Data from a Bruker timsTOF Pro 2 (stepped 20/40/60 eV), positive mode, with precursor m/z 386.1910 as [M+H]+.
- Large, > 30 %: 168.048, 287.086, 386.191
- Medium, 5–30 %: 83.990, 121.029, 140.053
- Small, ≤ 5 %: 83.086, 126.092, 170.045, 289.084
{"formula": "C21H27N3O2S", "smiles": "CC1CCN(C(=O)c2ccc(NC(=O)c3cnc(C(C)(C)C)s3)cc2)CC1"}
